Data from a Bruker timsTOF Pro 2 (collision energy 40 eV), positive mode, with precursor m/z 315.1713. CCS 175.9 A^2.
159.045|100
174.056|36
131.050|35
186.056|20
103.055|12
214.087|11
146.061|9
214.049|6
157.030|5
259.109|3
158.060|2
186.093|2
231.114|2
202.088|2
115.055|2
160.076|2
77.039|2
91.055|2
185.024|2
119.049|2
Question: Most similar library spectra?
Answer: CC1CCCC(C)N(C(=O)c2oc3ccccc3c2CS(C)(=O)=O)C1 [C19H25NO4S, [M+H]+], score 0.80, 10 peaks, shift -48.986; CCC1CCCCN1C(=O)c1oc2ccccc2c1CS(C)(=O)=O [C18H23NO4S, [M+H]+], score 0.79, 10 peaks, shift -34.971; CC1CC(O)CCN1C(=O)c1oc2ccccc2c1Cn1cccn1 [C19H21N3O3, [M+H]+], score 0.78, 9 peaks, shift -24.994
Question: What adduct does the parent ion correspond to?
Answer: [M+H-CH3OH]+
Question: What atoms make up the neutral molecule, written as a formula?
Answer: C19H26N2O4
Question: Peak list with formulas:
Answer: 186.056 C11H8NO2+; 174.056 C10H8NO2+; 159.045 C10H7O2+; 131.050 C9H7O+; 103.055 C8H7+
Question: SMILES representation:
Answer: CCN(CC(=O)NC(C)(C)C)C(=O)c1oc2ccccc2c1COC
